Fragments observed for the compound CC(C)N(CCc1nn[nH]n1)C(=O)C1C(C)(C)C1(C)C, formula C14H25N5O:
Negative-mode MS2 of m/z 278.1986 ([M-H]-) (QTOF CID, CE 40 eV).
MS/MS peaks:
# Low (below 5%)
95.024 166.123 278.200
# Mid (5-30%)
80.050 96.033 108.033 123.082 140.109 191.117
# High (above 30% of base peak)
154.110 182.155
